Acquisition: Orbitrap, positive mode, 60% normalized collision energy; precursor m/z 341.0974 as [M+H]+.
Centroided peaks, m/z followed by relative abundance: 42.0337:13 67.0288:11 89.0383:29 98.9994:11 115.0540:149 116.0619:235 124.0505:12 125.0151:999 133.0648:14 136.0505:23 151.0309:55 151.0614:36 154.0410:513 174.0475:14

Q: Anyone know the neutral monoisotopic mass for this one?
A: 340.0902
Q: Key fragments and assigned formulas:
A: 154.0410 C6H5FN3O+, 151.0614 C6H7N4O+, 151.0309 C9H8Cl+, 125.0151 C7H6Cl+, 115.0540 C9H7+
Q: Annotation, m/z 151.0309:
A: C9H8Cl+
Q: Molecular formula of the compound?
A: C15H15ClF2N4O
Q: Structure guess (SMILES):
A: Cn1ncc(NC(=O)N2CC(c3ccc(Cl)cc3)C2)c1C(F)F
